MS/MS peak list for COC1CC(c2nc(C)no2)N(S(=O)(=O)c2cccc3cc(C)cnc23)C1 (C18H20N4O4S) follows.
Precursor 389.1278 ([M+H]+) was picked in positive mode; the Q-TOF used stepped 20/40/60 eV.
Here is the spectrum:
94.029 7
115.055 22
142.066 38
162.038 16
190.033 100
206.028 9
208.043 26
389.128 31
Collision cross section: 180.9
